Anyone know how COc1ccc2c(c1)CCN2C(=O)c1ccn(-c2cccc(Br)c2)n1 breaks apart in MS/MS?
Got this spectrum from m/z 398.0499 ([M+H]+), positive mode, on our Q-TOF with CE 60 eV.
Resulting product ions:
- 114.035 (7.4) (C8H4N+)
- 115.042 (31.5) (C8H5N+)
- 134.061 (8.0) (C8H8NO+)
- 141.045 (5.2) (C9H5N2+)
- 142.054 (91.9) (C9H6N2+)
- 143.038 (5.9) (C9H5NO+)
- 170.048 (9.4) (C10H6N2O+)
- 248.967 (100.0) (C10H6BrN2O+)
CCS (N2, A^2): 188.5
